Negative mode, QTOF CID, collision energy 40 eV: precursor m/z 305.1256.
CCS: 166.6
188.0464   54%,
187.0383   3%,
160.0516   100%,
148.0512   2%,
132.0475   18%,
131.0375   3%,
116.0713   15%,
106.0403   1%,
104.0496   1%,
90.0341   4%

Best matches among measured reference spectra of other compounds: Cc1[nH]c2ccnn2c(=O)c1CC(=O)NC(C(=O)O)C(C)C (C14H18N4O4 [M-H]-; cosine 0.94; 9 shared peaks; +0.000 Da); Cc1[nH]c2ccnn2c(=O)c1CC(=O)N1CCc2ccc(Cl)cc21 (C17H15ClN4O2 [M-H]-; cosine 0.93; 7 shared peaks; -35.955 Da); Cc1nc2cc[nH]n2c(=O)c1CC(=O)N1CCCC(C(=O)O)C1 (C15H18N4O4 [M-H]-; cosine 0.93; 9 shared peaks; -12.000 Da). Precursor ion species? [M-H]-. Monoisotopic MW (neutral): 306.1328. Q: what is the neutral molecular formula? C14H18N4O4. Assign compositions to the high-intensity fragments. 188.0464 C9H6N3O2-, 160.0516 C8H6N3O-, 116.0713 C5H10NO2-. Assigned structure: CCCN(CC(=O)O)C(=O)Cc1c(C)[nH]c2ccnn2c1=O. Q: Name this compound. 2-(2-{5-methyl-7-oxo-4H,7H-pyrazolo[1,5-a]pyrimidin-6-yl}-N-propylacetamido)acetic acid.
